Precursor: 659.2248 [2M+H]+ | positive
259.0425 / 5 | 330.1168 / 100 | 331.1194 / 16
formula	C18H19NO3S
rdbe	10
groups	amide, sulfone, benzene ring
smiles	c1(CS(=O)(=O)c2ccccc2)cccc(C(=O)N(C)C2CC2)c1
instrument	Bruker timsTOF Pro 2
collision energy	20 eV
ccs	244.5
